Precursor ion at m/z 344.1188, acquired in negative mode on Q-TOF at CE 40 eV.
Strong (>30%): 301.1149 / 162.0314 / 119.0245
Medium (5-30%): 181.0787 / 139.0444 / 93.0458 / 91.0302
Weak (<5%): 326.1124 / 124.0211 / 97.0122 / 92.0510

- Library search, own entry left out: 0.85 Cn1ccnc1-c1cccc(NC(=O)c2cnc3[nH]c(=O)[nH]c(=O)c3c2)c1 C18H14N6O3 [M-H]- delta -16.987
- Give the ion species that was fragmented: [M-H]-
- Candidate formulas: C16H19N5O2S (+0.4 ppm), C8H21ClFN9OS (-0.5 ppm), C12H25ClFN3O3S (-8.2 ppm); 63 CHNOPSFCl formulas within 10 ppm
- Write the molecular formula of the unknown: C16H19N5O2S
- What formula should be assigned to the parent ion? C16H18N5O2S-
- Determine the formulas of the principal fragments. 301.1149 C15H17N4OS-, 162.0314 C7H4N3O2-, 119.0245 C6H3N2O-
- Which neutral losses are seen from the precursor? CHNO (isocyanic acid) to 301.1149
- Suggested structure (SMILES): NC(=O)c1cccc(NC(=O)N2CCN(Cc3ccsc3)CC2)n1
